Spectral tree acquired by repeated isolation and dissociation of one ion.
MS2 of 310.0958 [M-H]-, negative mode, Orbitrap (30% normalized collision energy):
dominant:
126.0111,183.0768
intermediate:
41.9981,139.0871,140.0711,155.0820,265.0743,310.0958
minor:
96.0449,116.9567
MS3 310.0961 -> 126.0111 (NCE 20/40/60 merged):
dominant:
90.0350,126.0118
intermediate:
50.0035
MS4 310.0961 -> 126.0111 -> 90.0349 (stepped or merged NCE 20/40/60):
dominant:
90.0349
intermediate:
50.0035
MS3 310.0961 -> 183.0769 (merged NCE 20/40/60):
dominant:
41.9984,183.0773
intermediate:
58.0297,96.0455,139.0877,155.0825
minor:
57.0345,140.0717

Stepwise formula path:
C14H17ClN3O3- -(C8H12N2O3)-> C6H5ClN- -(ClH)-> C6H4N-
C14H17ClN3O3- -(C6H6ClN)-> C8H11N2O3-
1. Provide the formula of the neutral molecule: C14H18ClN3O3
2. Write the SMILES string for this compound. c1cccc(NC(=O)CN2CCCC(O)(C(N)=O)C2)c1Cl
